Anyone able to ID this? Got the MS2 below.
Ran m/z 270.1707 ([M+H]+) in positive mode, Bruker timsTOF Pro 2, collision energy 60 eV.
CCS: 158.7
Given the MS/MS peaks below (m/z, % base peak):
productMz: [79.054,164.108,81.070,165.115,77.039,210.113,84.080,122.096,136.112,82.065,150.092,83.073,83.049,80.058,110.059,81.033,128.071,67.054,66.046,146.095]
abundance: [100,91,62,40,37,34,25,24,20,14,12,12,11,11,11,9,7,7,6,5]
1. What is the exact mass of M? 269.1627
2. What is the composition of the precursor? C14H24NO4+
3. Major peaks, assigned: 210.113 C11H16NO3+; 164.108 C10H14NO+; 81.070 C6H9+; 79.054 C6H7+; 77.039 C6H5+
4. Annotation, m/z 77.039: C6H5+
5. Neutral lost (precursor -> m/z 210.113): C3H8O
6. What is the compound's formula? C14H23NO4
7. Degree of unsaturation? 4
8. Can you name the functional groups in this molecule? carboxylic acid; amide; methoxy; pyrrolidine
9. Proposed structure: COCCC1(C(=O)N2CCC(C)(C(=O)O)C2)CCC1
